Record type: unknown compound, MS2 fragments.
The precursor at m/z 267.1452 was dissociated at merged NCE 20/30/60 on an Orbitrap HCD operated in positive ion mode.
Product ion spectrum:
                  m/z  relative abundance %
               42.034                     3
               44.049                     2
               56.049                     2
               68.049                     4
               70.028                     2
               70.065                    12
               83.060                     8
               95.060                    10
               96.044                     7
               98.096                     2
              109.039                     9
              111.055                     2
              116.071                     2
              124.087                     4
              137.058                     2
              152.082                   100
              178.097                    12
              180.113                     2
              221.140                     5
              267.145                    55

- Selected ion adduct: [M+H]+
- Which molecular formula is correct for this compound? C12H18N4O3
- What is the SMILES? COc1ccnc(N2CCN(C(C)C(=O)O)CC2)n1
